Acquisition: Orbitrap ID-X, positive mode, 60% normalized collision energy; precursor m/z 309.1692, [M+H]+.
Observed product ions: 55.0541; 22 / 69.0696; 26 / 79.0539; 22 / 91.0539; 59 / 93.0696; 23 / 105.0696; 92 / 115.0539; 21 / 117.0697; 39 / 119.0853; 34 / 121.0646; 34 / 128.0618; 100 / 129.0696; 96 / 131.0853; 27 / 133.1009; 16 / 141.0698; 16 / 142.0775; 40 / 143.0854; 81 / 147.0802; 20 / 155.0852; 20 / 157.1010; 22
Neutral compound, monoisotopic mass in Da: 308.1624
What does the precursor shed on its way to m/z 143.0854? C6H14O5
Do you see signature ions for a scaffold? 69.0696 = prenyl cation
Which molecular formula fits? C17H24O5
Degrees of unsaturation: 6
Which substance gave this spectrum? Inulicin
Propose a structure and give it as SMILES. C=C1C(=O)OC2CC(C)=C(C(C)CCCOC(C)=O)C(O)C12
